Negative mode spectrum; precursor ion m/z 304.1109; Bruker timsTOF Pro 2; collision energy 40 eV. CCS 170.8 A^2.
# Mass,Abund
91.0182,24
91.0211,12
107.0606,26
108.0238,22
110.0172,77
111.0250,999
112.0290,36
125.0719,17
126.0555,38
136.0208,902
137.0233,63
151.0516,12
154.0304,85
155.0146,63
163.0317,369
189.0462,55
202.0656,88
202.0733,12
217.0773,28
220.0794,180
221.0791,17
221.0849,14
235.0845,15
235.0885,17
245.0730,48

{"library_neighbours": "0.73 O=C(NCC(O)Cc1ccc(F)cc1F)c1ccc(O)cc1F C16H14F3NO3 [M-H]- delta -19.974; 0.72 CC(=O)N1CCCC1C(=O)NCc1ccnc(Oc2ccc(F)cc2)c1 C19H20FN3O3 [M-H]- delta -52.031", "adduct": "[M-H]-", "formula": "C15H16FN3O3", "precursor_ion": "C15H15FN3O3-", "smiles": "c1(F)ccc(O)c(C(=O)N2CCCCC2c2nc(C)no2)c1"}
